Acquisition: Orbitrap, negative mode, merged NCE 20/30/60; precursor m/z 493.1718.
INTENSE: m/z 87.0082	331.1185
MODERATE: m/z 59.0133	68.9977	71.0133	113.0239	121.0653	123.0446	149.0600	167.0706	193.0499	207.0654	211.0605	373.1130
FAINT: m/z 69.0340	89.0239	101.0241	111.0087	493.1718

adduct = [M-H]-
neutral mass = 494.1788
formula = C24H30O11
fragments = 331.1185 C18H19O6-; 211.0605 C10H11O5-; 207.0654 C11H11O4-; 167.0706 C9H11O3-; 149.0600 C9H9O2-; 123.0446 C7H7O2-; 87.0082 C3H3O3-; 59.0133 C2H3O2-
neutral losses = C6H10O5 (an anhydrohexose) to 331.1185
class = Lipids and lipid-like molecules > Prenol lipids
name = Syringopicroside
smiles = CC1C(=O)CC2C(C(=O)OCCc3ccc(O)cc3)=COC(OC3OC(CO)C(O)C(O)C3O)C12
